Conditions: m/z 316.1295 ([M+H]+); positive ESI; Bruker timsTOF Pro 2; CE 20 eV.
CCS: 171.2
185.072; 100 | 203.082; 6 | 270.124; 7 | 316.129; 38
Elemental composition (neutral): C16H17N3O4
Can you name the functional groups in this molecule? carboxylic acid, amide, benzene ring, morpholine, pyrazole
Tentative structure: Cc1cc(C(=O)N2CCOC(C(=O)O)C2)nn1-c1ccccc1
